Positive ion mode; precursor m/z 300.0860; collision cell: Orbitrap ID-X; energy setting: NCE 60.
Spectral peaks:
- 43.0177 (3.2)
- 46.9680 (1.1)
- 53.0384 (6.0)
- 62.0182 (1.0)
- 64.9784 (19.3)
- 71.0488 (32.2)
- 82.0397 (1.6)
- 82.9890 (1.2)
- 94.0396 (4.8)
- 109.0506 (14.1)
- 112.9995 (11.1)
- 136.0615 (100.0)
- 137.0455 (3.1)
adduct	[M+H]+
formula	C10H14N5O4P
class	Imidazopyrimidines / Purines and purine derivatives
groups	imidazole; pyrimidine
smiles	C1CC1(Cn1cnc2cnc(N)nc21)OCP(=O)(O)O
name	Besifovir
